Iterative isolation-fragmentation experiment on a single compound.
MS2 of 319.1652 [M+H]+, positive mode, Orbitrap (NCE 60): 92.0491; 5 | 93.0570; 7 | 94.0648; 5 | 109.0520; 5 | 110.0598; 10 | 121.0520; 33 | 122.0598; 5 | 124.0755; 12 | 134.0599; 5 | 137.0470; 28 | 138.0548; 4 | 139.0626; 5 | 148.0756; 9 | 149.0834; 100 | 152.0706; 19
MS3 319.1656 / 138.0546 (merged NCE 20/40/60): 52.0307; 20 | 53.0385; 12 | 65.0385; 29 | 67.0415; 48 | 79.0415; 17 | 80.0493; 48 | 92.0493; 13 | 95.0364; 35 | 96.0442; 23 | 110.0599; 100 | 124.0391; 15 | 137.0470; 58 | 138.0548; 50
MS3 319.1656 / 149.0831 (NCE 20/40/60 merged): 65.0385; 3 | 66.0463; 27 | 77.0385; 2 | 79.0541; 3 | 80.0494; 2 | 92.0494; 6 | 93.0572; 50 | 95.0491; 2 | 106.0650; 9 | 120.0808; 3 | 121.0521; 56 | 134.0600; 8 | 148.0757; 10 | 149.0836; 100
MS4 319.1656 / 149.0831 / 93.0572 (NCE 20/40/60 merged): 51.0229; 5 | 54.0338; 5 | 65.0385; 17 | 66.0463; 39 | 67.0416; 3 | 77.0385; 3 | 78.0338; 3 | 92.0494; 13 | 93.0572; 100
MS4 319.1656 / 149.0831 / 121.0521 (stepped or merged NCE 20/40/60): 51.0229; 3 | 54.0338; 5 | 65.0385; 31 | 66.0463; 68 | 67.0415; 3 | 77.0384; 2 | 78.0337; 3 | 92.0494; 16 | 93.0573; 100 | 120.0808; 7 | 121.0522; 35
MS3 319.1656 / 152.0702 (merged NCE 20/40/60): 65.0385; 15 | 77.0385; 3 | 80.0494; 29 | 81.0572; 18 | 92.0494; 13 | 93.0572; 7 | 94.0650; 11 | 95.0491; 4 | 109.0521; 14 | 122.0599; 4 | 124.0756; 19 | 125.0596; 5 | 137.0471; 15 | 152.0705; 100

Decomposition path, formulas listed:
C17H23N2O4+, minus C10H15NO2 gives C7H8NO2+
C17H23N2O4+, minus C8H12NO3 gives C9H11NO+, minus C3H4O gives C6H7N+
C17H23N2O4+, minus C8H12NO3 gives C9H11NO+, minus C2H4 gives C7H7NO+
C17H23N2O4+, minus C9H13NO2 gives C8H10NO2+
Formula	C17H22N2O4
Smiles	c1c(N)ccc(OCCCOc2ccc(N)cc2OC)c1OC
Name	4-[3-(4-amino-2-methoxyphenoxy)propoxy]-3-methoxyaniline
